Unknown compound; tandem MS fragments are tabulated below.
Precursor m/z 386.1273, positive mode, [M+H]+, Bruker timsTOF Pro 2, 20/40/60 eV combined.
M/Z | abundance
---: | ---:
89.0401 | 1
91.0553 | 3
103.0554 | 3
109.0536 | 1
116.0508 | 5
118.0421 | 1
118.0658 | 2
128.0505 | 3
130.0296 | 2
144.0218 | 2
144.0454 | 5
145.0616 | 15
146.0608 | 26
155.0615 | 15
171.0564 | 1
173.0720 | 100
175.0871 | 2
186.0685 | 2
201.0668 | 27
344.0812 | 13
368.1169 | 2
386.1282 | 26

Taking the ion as [M+H]+, the neutral mass is 386.1273 - 1.0073 = 385.1200 Da.
Taking C20H20ClN3O3 from the 123 candidates at 10 ppm (+1.8 ppm error, RDBE 12).
Observed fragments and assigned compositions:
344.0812 C17H15ClN3O3+, loss of propene (C3H6)
146.0608 C9H8NO+, loss of C11H13ClN2O2
144.0454 C9H6NO+, loss of C11H15ClN2O2
Result: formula C20H20ClN3O3, SMILES CC(C)Oc1ccc(NC(=O)Cc2nn(C)c(=O)c3ccccc23)cc1Cl
